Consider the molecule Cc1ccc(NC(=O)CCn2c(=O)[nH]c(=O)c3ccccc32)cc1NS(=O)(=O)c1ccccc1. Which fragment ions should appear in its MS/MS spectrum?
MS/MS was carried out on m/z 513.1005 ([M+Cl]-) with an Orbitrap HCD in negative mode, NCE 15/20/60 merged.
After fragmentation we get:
mass: 477.124 315.082 161.036 141.002 41.998
Abundance: 23.6 2.1 100.0 11.5 2.8
